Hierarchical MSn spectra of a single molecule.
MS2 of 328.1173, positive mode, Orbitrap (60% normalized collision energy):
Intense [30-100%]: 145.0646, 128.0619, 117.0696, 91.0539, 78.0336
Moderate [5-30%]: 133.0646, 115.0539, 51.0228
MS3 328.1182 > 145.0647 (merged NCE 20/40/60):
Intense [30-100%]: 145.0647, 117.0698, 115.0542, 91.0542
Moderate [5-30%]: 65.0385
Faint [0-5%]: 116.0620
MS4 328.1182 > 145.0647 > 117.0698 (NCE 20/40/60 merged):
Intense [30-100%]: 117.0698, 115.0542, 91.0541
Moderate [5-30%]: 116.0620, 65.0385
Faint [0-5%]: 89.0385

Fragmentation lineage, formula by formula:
C18H18NO5+ -(C8H9NO4)-> C10H9O+ -(CO)-> C9H9+
1. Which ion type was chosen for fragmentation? [M+H]+
2. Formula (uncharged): C18H17NO5
3. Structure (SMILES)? O=C1OC(COc2ccccc2[N+](=O)[O-])CC1Cc1ccccc1
4. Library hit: 3BDO
